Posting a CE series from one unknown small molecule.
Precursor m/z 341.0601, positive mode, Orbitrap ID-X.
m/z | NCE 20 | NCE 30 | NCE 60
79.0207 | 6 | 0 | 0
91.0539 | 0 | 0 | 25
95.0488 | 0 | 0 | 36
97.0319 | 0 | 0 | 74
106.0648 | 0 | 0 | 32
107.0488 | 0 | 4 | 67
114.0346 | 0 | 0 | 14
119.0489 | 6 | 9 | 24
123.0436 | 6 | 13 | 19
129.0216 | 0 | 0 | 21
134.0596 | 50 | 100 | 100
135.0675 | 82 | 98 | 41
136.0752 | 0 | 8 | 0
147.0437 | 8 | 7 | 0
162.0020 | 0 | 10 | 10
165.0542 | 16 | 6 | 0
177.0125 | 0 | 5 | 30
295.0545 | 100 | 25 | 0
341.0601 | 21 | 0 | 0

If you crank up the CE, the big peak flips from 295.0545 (C13H12FN2O3S+) to 134.0596 (C8H8NO+).
Adduct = [M+H]+
Formula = C14H13FN2O5S
Smiles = O=C(O)C(Cc1ccc(O)cc1)NS(=O)(=O)c1cncc(F)c1
